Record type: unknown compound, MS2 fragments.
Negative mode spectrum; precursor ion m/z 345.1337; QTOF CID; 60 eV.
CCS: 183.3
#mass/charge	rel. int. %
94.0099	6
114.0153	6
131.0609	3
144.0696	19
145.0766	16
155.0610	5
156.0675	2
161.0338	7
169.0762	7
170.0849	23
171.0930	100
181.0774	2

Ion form [M-H]-; neutral M computed as 345.1337 + 1.0073 = 346.1410.
formula_candidates=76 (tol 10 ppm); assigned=C18H17F3N4; error=+1.3 ppm; rdbe=11
Sub-formulas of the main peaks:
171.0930 C11H11N2-, loss of C7H5F3N2
170.0849 C11H10N2-, loss of C7H6F3N2
169.0762 C11H9N2-, loss of C7H7F3N2
145.0766 C9H9N2-, loss of C9H7F3N2
144.0696 C9H8N2-, loss of C9H8F3N2
Putative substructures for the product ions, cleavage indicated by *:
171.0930 *CCC(*)c1nc2cc(C)ccc2[nH]1
170.0849 *CCC(*)c1nc2cc(C)ccc2[nH]1
169.0762 *CCC(*)c1nc2cc(C)ccc2[nH]1
144.0696 *C(*)c1nc2cc(C)ccc2[nH]1
Conclusion: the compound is Cc1ccc2[nH]c(C3CCCN3c3ccc(C(F)(F)F)cn3)nc2c1, formula C18H17F3N4.
